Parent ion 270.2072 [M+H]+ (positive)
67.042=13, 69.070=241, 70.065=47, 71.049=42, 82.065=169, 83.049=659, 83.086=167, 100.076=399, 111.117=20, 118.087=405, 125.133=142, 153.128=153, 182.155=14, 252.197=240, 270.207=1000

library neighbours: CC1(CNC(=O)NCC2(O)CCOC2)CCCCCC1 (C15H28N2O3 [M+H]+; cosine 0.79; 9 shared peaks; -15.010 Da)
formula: C15H27NO3
smiles: C1(CC(=O)NCC2(O)CCOC2)CCCC(C)(C)C1
instrument: Bruker timsTOF Pro 2
collision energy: 20/40/60 eV combined
ccs: 169.1
